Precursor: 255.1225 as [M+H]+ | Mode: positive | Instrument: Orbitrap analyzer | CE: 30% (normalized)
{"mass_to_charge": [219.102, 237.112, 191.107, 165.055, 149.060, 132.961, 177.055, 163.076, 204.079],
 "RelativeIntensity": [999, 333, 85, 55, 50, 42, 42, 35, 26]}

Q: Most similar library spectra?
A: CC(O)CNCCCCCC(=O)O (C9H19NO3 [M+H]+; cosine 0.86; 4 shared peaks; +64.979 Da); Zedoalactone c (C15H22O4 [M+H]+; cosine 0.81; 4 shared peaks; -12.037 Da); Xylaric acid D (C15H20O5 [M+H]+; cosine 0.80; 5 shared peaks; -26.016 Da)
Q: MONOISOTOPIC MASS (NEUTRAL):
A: 254.1154
Q: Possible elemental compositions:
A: C7H11FN10 (0.0 ppm), C13H18O5 (-0.8 ppm), C9H14F4N4 (-0.9 ppm), C8H19ClN4O3 (+2.6 ppm), C14H22S2 (-4.2 ppm); 8 CHNOPSFCl formulas within 5 ppm
Q: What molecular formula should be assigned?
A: C13H18O5
Q: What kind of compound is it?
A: Organooxygen compounds / Carbonyl compounds
Q: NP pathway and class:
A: Polyketides / Phloroglucinols
Q: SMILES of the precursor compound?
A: c1(C(=O)CCC)c(OC)cc(O)c(CCO)c1O
Q: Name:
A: Phomalone
Q: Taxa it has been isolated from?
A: Leptosphaeria etheridgei
